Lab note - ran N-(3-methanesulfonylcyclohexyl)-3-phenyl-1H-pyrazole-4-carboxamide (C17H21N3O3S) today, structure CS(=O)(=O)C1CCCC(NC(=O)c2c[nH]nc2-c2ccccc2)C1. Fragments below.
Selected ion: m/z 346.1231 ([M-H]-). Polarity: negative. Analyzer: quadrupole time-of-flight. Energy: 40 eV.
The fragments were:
78.986 7 CH3O2S-
114.048 4
115.055 4
142.053 3
143.062 100 C9H7N2-
170.048 12 C10H6N2O-
184.049 3
186.069 3 C7H12N3OS-
212.083 26 C12H10N3O-
266.131 23 C16H16N3O-
346.125 6 C17H20N3O3S-
Collision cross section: 186.1
